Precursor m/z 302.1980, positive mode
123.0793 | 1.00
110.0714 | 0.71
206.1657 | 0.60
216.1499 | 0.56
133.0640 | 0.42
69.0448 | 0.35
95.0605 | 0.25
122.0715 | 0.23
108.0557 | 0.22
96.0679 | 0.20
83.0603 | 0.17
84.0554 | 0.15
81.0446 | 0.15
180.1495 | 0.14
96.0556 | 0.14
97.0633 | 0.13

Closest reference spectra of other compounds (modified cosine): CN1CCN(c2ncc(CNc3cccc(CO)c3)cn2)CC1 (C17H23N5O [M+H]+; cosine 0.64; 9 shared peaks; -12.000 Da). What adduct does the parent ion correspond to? [M+H]+. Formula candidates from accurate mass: C16H23N5O (+1.5 ppm), C13H24FN5O2 (-2.3 ppm), C16H31NS2 (+3.1 ppm), C15H28ClN3O (-4.5 ppm), C10H25F2N5O3 (-6.1 ppm); 10 CHNOPSFCl formulas within 10 ppm. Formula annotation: C16H23N5O. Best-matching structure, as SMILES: CC(C(=O)Nc1cc(CC2CCCCC2)n[nH]1)n1ccnc1. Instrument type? Bruker timsTOF Pro 2. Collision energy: 60 eV. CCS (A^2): 184.0.
